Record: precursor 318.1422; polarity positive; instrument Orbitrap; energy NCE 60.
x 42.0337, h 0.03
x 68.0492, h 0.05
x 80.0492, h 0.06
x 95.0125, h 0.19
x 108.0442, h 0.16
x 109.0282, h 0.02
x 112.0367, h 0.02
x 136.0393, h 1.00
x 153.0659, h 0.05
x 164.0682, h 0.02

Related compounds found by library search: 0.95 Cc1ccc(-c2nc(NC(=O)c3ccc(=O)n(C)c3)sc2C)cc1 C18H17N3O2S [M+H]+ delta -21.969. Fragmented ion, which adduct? [M+H]+. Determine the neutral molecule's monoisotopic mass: 317.1351. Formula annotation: C14H18F3N3O2. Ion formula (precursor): C14H19F3N3O2+. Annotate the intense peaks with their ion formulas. 153.0659 C7H9N2O2+, 136.0393 C7H6NO2+, 108.0442 C6H6NO+, 80.0492 C5H6N+, 68.0492 C4H6N+. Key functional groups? amide; tertiary amine; pyridine; piperidine; trifluoromethyl. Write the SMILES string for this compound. Cn1cc(C(=O)NC2CCN(CC(F)(F)F)CC2)ccc1=O.
